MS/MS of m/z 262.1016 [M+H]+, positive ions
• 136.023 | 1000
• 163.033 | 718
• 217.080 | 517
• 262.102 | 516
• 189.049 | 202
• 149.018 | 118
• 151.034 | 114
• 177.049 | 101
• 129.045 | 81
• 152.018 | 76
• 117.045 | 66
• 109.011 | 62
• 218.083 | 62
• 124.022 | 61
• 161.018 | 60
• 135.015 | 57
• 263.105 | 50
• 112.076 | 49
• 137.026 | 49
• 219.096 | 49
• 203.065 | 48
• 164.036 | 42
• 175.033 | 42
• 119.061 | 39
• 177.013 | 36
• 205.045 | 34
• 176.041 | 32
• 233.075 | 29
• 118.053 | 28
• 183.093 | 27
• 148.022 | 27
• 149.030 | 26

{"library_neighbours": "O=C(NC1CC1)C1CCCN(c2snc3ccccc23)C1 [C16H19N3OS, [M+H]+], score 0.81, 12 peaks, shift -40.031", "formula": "C13H15N3OS", "smiles": "NC(=O)C1CCCN(c2snc3ccccc23)C1", "instrument": "Bruker timsTOF Pro 2", "collision_energy": "40 eV", "ccs": "154.0"}
